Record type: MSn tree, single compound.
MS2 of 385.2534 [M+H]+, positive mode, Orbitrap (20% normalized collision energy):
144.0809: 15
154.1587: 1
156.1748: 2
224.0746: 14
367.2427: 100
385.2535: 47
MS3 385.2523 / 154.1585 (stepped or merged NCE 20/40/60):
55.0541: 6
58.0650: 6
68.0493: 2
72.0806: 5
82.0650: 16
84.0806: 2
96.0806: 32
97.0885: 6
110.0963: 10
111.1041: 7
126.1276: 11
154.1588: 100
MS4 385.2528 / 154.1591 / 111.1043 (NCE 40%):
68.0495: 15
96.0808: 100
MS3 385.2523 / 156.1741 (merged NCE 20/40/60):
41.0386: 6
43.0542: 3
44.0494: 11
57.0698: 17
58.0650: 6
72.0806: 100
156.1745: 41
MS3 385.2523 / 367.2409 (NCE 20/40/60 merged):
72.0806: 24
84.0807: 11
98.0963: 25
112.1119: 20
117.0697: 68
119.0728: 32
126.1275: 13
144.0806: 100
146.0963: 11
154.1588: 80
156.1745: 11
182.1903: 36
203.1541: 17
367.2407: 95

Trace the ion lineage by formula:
C20H37N2O3S+, minus C10H17NO3S gives C10H20N+, minus C3H7 gives C7H13N+
C20H37N2O3S+, minus C10H15NO3S gives C10H22N+
C20H37N2O3S+, minus H2O gives C20H35N2O2S+
Formula: C20H36N2O3S
Smiles: CCCCCCCN(CC)CCCC(O)c1ccc(NS(C)(=O)=O)cc1
Name: Ibutilide
